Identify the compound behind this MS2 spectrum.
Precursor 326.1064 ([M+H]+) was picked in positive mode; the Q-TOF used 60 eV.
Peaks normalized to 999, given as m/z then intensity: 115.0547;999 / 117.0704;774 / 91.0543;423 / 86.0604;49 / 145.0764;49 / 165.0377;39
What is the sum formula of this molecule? C15H19NO5S. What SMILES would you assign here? O=S(=O)(c1ccc2c(c1)CCC2)N1CCOCC1CC(=O)O.
